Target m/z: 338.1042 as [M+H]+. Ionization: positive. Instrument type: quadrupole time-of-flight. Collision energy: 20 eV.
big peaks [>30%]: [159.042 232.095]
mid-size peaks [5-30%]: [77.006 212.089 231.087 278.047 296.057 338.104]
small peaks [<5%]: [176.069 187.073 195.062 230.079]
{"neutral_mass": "337.0959", "fragments": "296.057 C11H13F3NO3S+, 278.047 C11H11F3NO2S+, 232.095 C11H13F3NO+, 212.089 C11H12F2NO+, 159.042 C8H6F3+, 77.006 C2H5OS+", "neutral_losses": "C3H6 (propene) to 296.057", "formula": "C14H18F3NO3S", "rdbe": "5", "smiles": "CC(C)S(=O)(=O)C(C)C(=O)NCc1ccc(C(F)(F)F)cc1"}
